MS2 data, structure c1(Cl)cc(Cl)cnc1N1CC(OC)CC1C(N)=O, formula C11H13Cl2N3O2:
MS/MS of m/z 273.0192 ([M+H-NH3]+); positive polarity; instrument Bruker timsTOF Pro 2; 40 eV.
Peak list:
142.054:14 145.956:7[C5H2Cl2N+] 150.011:2 151.019:9 177.022:8[C9H6ClN2+] 178.030:30[C9H7ClN2+] 185.988:11[C8H6Cl2N+] 212.999:100[C9H7Cl2N2+]
